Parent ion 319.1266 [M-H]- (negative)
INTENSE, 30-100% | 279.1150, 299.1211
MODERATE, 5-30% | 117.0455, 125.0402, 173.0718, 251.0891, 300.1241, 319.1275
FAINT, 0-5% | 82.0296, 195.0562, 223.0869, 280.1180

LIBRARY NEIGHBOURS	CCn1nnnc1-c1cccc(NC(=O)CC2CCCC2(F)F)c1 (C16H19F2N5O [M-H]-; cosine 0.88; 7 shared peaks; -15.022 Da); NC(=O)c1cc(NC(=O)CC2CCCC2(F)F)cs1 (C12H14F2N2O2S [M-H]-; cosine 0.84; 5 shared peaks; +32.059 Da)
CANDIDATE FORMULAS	C17H18F2N2O2 (+0.8 ppm), C20H20N2S (-2.6 ppm), C14H22F2N2O2S (-9.8 ppm); 48 CHNOPSFCl formulas within 10 ppm
FORMULA	C17H18F2N2O2
FRAGMENTS	299.1211 C17H16FN2O2-, 279.1150 C17H15N2O2-, 173.0718 C10H9N2O-
SMILES	n1c(C)coc1-c1cccc(NC(=O)CC2CCCC2(F)F)c1
INSTRUMENT	Bruker timsTOF Pro 2
COLLISION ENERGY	stepped 20/40/60 eV
CCS	182.0
